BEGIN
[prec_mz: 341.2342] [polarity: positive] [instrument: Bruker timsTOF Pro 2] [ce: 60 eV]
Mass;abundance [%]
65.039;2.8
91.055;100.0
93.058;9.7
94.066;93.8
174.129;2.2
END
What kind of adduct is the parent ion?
[M+H]+
Molecular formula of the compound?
C20H28N4O
Moieties:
tertiary amine, urea, benzene ring, piperidine
SMILES:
CN(C(=O)NCc1cccn1C)C1CCN(Cc2ccccc2)CC1
